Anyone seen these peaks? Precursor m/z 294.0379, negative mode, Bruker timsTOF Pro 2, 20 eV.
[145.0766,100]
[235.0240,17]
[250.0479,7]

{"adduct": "[M-H]-", "candidate_formulas": "C12H10F5NS (-0.8 ppm), C12H13N3O2S2 (+0.9 ppm), C8H10F5NO5 (-9.3 ppm); 59 CHNOPSFCl formulas within 10 ppm", "formula": "C12H13N3O2S2", "groups": "carboxylic acid, aniline nitrogen, thioether, benzene ring", "smiles": "Cc1cccc(C)c1Nc1nnc(SCC(=O)O)s1"}
